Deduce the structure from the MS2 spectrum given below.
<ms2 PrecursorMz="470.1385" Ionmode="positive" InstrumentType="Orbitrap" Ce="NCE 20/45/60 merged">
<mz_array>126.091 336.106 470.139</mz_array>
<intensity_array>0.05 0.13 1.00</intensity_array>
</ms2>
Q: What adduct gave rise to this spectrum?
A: [M+Na]+
Q: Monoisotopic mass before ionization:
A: 447.1496
Q: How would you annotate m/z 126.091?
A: C7H12NO+
Q: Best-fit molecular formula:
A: C21H26ClN5O2S
Q: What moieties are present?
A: amide; lactam; aniline nitrogen; benzene ring; piperazine; thiazole; aryl chloride
Q: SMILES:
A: c1cc(Cl)ccc1N1CCN(c2nc(C(=O)NCCCN3CCCC3=O)cs2)CC1
Q: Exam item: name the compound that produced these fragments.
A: 2-[4-(4-chlorophenyl)piperazin-1-yl]-N-[3-(2-oxopyrrolidin-1-yl)propyl]-1,3-thiazole-4-carboxamide
